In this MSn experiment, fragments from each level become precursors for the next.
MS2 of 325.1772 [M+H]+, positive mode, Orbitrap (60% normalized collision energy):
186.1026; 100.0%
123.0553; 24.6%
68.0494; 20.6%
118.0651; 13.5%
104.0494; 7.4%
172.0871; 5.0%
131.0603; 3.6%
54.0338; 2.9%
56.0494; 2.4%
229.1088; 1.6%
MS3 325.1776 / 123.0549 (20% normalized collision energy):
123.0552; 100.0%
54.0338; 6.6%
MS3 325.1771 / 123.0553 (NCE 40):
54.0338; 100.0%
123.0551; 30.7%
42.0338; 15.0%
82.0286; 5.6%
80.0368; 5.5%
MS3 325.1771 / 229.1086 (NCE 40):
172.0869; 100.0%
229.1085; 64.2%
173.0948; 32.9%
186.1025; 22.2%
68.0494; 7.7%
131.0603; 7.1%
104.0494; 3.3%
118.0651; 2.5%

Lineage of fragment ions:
C17H21N6O+, minus C11H14N4 gives C6H7N2O+
C17H21N6O+, minus C11H14N4 gives C6H7N2O+
C17H21N6O+, minus C5H8N2 gives C12H13N4O+
formula: C17H20N6O
smiles: Cc1cc(C(=O)NCCc2nnc(-c3ccccc3)n2C)n(C)n1
